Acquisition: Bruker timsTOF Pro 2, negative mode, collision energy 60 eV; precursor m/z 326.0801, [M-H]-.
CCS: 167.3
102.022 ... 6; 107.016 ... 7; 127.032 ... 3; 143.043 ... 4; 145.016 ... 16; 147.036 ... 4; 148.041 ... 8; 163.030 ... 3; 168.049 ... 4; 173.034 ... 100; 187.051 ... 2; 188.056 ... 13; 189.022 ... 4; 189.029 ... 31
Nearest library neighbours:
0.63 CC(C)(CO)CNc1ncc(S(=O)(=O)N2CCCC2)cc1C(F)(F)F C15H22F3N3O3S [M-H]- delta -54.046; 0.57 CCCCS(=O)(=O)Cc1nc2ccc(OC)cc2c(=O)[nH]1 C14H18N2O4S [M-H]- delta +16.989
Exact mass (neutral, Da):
327.0864
Formula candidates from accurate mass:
C11H16F3N3O3S (+2.8 ppm), C9H19ClN5O4P (+3.2 ppm), C13H14F5NO3 (-6.1 ppm), C11H14ClN7O3 (+8.3 ppm); 68 CHNOPSFCl formulas within 10 ppm
What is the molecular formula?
C11H16F3N3O3S
Give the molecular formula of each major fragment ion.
173.034 C7H4F3N2-, 147.036 C8H4FN2-, 143.043 C6H5F2N2-
What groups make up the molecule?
alcohol; sulfonamide; pyridine; trifluoromethyl
Enter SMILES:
CCNc1ncc(S(=O)(=O)N(C)CCO)cc1C(F)(F)F
